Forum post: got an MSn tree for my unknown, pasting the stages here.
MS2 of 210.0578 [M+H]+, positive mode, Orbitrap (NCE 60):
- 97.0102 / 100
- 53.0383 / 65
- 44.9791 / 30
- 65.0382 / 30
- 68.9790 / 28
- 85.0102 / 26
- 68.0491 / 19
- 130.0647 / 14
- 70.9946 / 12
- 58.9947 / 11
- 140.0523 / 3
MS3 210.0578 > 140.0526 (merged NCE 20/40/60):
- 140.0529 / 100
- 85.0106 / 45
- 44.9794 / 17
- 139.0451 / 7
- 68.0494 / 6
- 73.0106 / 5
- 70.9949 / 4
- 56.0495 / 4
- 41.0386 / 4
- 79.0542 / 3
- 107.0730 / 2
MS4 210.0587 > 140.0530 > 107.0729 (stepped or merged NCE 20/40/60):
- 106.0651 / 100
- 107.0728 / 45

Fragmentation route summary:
C10H12NO2S+ -(C3H2O2)-> C7H10NS+ -(HS)-> C7H9N+
FORMULA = C10H11NO2S
SMILES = O=C(O)c1sc(C2CC2)nc1C1CC1
NAME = dicyclopropyl-1,3-thiazole-5-carboxylic acid
